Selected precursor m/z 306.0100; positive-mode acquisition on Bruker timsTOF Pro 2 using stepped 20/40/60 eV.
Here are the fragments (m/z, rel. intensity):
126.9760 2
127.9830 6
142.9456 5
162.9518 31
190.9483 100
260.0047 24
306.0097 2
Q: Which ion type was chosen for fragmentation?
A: [M+H]+
Q: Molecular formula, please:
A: C12H10Cl2FNO3
Q: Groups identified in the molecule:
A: carboxylic acid; amide; benzene ring; pyrrolidine; aryl fluoride; aryl chloride
Q: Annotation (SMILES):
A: C(=O)(c1cc(F)c(Cl)cc1Cl)N1CCCC1C(=O)O
